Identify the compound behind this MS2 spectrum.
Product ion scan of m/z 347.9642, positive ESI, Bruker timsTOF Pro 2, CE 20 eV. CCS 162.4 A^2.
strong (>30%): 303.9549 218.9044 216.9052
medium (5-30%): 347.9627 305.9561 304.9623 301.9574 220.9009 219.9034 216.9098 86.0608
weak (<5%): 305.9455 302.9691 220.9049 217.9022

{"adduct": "[M+H]+", "neutral_mass": "346.9560", "precursor_ion": "C12H12BrClNO4+", "fragments": "86.0608 C4H8NO+", "formula": "C12H11BrClNO4", "rdbe": "7", "smiles": "OC(=O)C1CN(C(=O)c2cc(Br)ccc2Cl)CCO1"}
